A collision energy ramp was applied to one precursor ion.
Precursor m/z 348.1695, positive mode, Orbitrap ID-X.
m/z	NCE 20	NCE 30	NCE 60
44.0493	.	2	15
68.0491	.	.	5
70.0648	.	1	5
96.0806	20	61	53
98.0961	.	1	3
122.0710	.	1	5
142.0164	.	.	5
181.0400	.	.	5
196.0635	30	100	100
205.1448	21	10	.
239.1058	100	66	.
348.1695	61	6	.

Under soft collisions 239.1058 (C11H16ClN4+) leads; under hard collisions 196.0635 (C9H11ClN3+) leads.
Precursor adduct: [M+H]+
Exercise: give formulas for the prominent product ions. 239.1058 C11H16ClN4+, 205.1448 C11H17N4+, 196.0635 C9H11ClN3+, 96.0806 C6H10N+, 44.0493 C2H6N+
Formula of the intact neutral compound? C16H22ClN7
Structure, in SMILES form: C1CN(Cc2nnc3n2CCC3)CCC1N(C)c1ncc(Cl)cn1
